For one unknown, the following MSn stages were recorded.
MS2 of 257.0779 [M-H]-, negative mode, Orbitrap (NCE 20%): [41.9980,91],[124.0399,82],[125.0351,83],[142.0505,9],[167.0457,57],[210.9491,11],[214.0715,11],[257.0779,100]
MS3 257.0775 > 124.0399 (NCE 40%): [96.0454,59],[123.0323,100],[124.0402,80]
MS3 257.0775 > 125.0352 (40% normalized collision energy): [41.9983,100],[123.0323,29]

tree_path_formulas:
C10H13N2O6- -(C4H7NO4)-> C6H6NO2-
C10H13N2O6- -(C5H8O4)-> C5H5N2O2-
{"formula": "C10H14N2O6", "class": "Nucleosides, nucleotides, and analogues / Pyrimidine nucleosides", "np_class": "Carbohydrates; Nucleosides; Pyrimidine nucleos(t)ides", "name": "5-Methyluridine", "smiles": "Cc1cn(C2OC(CO)C(O)C2O)c(=O)[nH]c1=O"}
